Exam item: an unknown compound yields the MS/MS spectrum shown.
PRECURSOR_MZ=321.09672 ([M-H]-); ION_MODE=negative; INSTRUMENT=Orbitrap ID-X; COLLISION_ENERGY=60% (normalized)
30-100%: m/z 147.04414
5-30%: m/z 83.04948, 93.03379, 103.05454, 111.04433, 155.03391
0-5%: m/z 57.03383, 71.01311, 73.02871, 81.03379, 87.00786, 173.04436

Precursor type [M-H]-; M(neutral) = 321.09672 + 1.0073 = 322.1040 Da.
34 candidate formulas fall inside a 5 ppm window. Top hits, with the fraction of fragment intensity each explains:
C10H19N4O6P -0.7 ppm, 100%
C14H17F3O5 +3.7 ppm, 100%
C16H18O7 -3.9 ppm, 100%
C12H14N6O5 +4.4 ppm, 100%
Equal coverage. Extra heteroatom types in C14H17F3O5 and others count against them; C16H18O7 stands (-3.9 ppm, RDBE 8).
Fragment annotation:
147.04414 C9H7O2-, loss of C7H10O5
111.04433 C6H7O2-, loss of C10H10O5
103.05454 C8H7-, loss of C8H10O7
93.03379 C6H5O-, loss of C10H12O6
83.04948 C5H7O-, loss of C11H10O6
Observed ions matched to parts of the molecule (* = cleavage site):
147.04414 *OC(=O)C=Cc1ccccc1
103.05454 *C=Cc1ccccc1
What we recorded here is 5-O-Cinnamoylquinic acid, with formula C16H18O7 and SMILES O=C(C=Cc1ccccc1)OC1CC(O)(C(=O)O)CC(O)C1O.
